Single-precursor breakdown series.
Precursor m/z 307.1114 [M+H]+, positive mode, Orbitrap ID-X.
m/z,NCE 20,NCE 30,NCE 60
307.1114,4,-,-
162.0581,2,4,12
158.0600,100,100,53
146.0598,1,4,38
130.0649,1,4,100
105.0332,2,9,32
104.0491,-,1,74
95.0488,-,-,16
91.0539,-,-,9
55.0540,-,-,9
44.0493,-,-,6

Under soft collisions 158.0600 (C10H8NO+) leads; under hard collisions 130.0649 (C9H8N+) leads.
Formula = C15H18N2O3S
Smiles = CN(Cc1cnc(-c2ccccc2)o1)C1CCS(=O)(=O)C1
